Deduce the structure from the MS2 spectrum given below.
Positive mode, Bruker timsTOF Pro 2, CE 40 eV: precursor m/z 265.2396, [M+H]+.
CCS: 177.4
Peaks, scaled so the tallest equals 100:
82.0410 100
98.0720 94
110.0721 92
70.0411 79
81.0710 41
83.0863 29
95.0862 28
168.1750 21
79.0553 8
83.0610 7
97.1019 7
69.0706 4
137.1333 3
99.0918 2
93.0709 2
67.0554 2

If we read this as [M+H]+, the neutral should be 265.2396 - 1.0073 = 264.2323 Da.
Mass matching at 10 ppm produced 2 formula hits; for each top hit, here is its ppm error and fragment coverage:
C12H29FN4O -0.8 ppm, 2%
C15H28N4 +3.5 ppm, 100%
Note: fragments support C15H28N4 best. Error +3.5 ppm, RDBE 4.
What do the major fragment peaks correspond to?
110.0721 C5H8N3+, loss of C10H21N
98.0720 C4H8N3+, loss of C11H21N
82.0410 C3H4N3+, loss of C12H25N
81.0710 C6H9+, loss of C9H20N4
70.0411 C2H4N3+, loss of C13H25N
These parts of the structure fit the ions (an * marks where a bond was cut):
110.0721 *Cc1cnnn1CC
98.0720 *c1cnnn1CC
81.0710 *C1CCC(*)CC1
70.0411 *c1cnnn1*
ID: CCn1nncc1CNCC1CCC(C(C)C)CC1  FORMULA: C15H28N4
